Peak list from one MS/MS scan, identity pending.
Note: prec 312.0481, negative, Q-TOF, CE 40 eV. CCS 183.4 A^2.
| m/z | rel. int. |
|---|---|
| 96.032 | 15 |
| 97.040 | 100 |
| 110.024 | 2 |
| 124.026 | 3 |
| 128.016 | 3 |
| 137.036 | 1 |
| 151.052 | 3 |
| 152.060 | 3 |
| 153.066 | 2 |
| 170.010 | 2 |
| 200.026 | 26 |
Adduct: [M-H]-
Formula: C12H15N3O3S2
Groups: amide; thiazole
Smiles: Cc1cc(NC(=O)C(C)S(=O)Cc2csc(C)n2)on1
